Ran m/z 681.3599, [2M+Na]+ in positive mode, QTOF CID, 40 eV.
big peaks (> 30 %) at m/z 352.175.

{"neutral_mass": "329.1852", "formula": "C17H23N5O2", "precursor_ion": "C34H46N10NaO4+", "fragments": "352.175 C17H23N5NaO2+"}
